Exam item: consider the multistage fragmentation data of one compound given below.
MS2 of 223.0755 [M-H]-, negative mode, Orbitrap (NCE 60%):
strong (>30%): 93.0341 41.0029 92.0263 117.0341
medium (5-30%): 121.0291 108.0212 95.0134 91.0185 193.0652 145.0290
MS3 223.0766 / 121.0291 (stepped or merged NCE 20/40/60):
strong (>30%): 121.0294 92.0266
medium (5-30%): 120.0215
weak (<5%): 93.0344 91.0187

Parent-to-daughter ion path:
C15H11O2-, minus C8H6 gives C7H5O2-
1. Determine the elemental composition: C15H12O2
2. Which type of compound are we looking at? Linear 1,3-diarylpropanoids / Chalcones and dihydrochalcones
3. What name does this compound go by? 4'-Hydroxychalcone
4. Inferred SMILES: O=C(C=Cc1ccccc1)c1ccc(O)cc1
